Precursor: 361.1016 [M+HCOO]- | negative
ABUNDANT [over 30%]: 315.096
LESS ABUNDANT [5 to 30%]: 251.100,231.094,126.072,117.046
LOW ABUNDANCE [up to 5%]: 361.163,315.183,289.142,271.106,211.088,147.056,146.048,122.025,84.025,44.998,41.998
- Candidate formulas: C14H15F3N2O3 (-0.3 ppm), C9H21FN4O3S2 (-1.6 ppm), C12H26ClO3PS (+1.6 ppm), C16H19ClF2O2 (-2.4 ppm), C11H25ClN2O2S2 (-3.8 ppm); 33 CHNOPSFCl formulas within 5 ppm
- Proposed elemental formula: C14H15F3N2O3
- Calculated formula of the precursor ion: C15H16F3N2O5-
- Assign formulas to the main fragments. 315.096 C14H14F3N2O3-, 231.094 C13H12FN2O-, 126.072 C7H9FN-
- Canonical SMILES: C(F)(F)(F)C1CCN(C(=O)c2ccnc(C(=O)O)c2)C1(C)C
- Instrument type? Orbitrap ID-X, MSn scans merged into one pseudo-MS2
- Collision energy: stepped or merged NCE 15/20/40/60
